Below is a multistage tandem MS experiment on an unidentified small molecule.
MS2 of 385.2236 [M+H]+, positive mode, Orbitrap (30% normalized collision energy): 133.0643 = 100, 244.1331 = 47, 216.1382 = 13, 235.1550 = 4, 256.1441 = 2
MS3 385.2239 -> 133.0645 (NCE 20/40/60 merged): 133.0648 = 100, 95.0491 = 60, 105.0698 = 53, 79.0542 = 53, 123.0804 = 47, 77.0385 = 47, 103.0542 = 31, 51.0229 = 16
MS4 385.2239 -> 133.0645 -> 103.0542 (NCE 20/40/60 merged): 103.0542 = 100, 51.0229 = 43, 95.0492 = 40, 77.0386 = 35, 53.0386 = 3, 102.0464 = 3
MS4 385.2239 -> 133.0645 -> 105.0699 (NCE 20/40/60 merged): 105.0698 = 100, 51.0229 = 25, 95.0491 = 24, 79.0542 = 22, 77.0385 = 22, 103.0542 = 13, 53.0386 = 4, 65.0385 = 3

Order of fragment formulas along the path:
C21H29N4O3+ -(C12H20N4O2)-> C9H9O+ -(CH2O)-> C8H7+
C21H29N4O3+ -(C12H20N4O2)-> C9H9O+ -(CO)-> C8H9+
What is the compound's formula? C21H28N4O3
Compound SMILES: COCCn1ccc(NC(=O)C2CCCN(C(=O)c3cc(C)cc(C)c3)C2)n1
